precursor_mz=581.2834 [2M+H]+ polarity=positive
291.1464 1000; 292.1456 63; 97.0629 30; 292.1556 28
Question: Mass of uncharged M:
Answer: 290.1379
Question: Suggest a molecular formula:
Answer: C14H18N4O3
Question: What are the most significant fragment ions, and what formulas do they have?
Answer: 291.1464 C14H19N4O3+; 97.0629 C6H9O+
Question: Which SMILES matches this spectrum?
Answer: Cc1ccoc1C(=O)N1CCCC(O)(Cn2ccnn2)C1
Question: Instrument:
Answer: Bruker timsTOF Pro 2
Question: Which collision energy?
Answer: 20 eV
